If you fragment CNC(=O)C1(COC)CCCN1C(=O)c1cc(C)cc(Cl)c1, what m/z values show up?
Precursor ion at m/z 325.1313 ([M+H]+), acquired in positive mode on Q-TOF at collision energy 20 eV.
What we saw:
114.091 <7> "C6H12NO+"
153.011 <22> "C8H6ClO+"
266.095 <100> "C14H17ClNO2+"
293.096 <2>
293.103 <9> "C15H18ClN2O2+"
294.088 <4> "C15H17ClNO3+"
Ion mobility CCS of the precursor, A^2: 176.4
